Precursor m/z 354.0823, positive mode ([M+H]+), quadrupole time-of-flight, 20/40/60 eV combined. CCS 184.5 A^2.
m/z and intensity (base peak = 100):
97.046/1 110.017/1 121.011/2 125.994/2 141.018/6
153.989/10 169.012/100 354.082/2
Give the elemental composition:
C17H12FN5OS
What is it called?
N-[1-(3-cyanopyridin-2-yl)-1H-pyrazol-4-yl]-2-fluoro-6-(methylsulfanyl)benzamide
Deduced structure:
CSc1cccc(F)c1C(=O)Nc1cnn(-c2ncccc2C#N)c1
